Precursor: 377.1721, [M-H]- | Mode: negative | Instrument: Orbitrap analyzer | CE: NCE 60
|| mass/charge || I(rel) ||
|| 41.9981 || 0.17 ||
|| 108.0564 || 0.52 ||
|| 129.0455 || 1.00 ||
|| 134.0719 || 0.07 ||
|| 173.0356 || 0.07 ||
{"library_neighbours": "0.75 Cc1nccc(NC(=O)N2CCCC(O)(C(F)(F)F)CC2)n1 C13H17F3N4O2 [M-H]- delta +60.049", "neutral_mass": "378.1804", "candidate_formulas": "C20H22N6O2 (-2.8 ppm), C20H24F6 (+3.1 ppm), C12H29ClF2N6OS (+3.6 ppm), C18H31ClO6 (-4.1 ppm); 41 CHNOPSFCl formulas within 5 ppm", "formula": "C20H22N6O2", "fragments": "134.0719 C7H8N3-; 129.0455 C8H5N2-; 108.0564 C5H6N3-; 41.9981 CNO-", "smiles": "COC1CC(CNC(=O)c2cnc3cnccc3c2)N(c2cc(C)ncn2)C1", "name": "N-{[(2S,4S)-4-methoxy-1-(6-methylpyrimidin-4-yl)pyrrolidin-2-yl]methyl}-1,7-naphthyridine-3-carboxamide"}
